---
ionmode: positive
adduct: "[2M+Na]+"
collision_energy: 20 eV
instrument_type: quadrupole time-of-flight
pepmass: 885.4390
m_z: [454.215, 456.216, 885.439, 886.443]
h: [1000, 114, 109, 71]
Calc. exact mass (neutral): 431.2243
Which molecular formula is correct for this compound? C23H33N3O3S
Hydrogen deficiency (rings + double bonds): 9
